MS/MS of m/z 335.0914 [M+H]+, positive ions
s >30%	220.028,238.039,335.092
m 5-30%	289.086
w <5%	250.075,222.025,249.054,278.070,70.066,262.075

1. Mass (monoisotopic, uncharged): 334.0833
2. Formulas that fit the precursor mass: C20H14O5 (0.0 ppm), C15H15ClN4O3 (+2.6 ppm), C9H17ClF2N4O5 (-4.3 ppm), C13H12ClFN8 (-4.9 ppm); 98 CHNOPSFCl formulas within 10 ppm
3. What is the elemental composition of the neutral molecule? C15H15ClN4O3
4. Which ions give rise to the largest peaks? 289.086 C14H14ClN4O+; 220.028 C10H7ClN3O+
5. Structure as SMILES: Cc1nc(C(=O)N(CC(=O)O)C2CC2)nn1-c1ccccc1Cl
6. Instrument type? Bruker timsTOF Pro 2
7. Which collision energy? 20 eV
8. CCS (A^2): 174.2
